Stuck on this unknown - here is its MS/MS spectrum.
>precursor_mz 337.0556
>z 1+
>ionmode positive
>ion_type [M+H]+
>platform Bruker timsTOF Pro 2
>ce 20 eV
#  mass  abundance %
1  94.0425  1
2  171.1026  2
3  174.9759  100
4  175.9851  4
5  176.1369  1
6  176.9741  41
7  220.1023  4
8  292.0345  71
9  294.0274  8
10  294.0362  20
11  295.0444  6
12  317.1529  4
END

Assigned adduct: [M+H]+. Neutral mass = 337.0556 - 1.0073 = 336.0483 Da.
Elemental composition C16H11ClF2N2O2 (+1.8 ppm, RDBE 11), picked from 113 formulas within 10 ppm.
Diagnostic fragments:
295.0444 C14H10ClF2N2O+, loss of C2H2O
294.0362 C14H9ClF2N2O+, loss of C2H3O
292.0345 C15H9ClF2NO+, loss of formamide (or NH3 + CO) (CH3NO)
175.9851 C7H3ClF2O+, loss of C9H9N2O
174.9759 C7H2ClF2O+, loss of C9H10N2O
Answer: (2S)-1-(3-chloro-2,4-difluorobenzoyl)-2,3-dihydro-1H-indole-2-carboxamide; C16H11ClF2N2O2; NC(=O)C1Cc2ccccc2N1C(=O)c1ccc(F)c(Cl)c1F
